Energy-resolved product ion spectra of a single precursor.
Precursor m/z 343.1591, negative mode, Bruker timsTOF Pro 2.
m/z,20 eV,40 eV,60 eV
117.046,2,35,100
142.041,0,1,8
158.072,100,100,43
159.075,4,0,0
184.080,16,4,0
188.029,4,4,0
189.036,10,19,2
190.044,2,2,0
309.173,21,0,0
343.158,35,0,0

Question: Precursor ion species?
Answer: [M-H]-
Question: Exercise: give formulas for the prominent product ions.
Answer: 184.080 C9H14NOS-; 158.072 C9H8N3-
Question: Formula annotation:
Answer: C18H24N4OS
Question: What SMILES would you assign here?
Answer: CC(SCc1nc(N)c2ccccc2n1)C(=O)NC1CCCCC1
